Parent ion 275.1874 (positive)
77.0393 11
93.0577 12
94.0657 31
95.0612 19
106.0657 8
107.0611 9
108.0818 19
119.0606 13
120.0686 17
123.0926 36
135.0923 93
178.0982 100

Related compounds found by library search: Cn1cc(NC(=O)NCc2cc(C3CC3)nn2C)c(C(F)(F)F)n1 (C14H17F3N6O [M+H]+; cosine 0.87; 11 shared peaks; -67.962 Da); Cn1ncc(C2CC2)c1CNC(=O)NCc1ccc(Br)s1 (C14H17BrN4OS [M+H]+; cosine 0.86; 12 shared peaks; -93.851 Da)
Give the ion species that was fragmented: [M+H]+
neutral_monoisotopic_mass: 274.1794
Which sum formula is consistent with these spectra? C15H22N4O
Which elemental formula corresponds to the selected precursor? C15H23N4O+
Give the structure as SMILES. Cn1ncc(C2CC2)c1CNC(=O)NC1C2CCCC21
MS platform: Bruker timsTOF Pro 2
Collision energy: 40 eV
